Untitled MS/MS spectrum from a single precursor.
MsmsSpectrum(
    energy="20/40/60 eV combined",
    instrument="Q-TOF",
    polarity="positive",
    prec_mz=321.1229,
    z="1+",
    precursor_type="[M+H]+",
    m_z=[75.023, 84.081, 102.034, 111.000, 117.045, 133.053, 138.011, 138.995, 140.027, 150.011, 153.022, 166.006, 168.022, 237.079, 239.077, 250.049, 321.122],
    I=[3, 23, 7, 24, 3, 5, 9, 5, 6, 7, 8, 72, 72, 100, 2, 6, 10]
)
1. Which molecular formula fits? C14H17ClN6O
2. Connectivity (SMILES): Cn1nnnc1CNc1ccc(Cl)cc1C(=O)N1CCCC1
3. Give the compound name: 4-chloro-N-[(1-methyl-1H-1,2,3,4-tetrazol-5-yl)methyl]-2-(pyrrolidine-1-carbonyl)aniline
